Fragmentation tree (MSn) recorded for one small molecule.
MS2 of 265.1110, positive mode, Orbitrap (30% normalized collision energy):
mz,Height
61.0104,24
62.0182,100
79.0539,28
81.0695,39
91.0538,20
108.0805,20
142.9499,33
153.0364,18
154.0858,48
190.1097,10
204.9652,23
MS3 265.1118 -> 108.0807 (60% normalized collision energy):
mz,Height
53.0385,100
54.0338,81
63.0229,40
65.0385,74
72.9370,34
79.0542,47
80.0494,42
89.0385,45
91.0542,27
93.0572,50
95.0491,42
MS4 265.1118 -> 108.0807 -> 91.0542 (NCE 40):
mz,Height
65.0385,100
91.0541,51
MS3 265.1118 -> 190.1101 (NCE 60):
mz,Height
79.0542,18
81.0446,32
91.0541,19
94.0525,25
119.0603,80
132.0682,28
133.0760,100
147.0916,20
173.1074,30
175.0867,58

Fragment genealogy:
C12H17N4OS+ -(C5H7N3OS)-> C7H10N+ -(H3N)-> C7H7+
Which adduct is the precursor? [M+H]+
What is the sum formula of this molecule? C12H16N4OS
Which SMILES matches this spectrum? C(c1noc2c1CCCC2)n1cc(CSC)nn1
